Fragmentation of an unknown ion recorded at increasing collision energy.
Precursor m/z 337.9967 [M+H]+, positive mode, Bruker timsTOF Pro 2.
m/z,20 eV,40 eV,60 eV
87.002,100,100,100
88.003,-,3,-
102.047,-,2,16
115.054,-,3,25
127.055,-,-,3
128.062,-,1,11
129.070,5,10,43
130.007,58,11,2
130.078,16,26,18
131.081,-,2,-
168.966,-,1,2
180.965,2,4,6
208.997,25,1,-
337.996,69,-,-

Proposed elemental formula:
C13H12BrN3OS
Proposed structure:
O=C(NC1(c2cccc(Br)c2)CCC1)c1cnns1
Compound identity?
N-[1-(3-bromophenyl)cyclobutyl]-1,2,3-thiadiazole-5-carboxamide
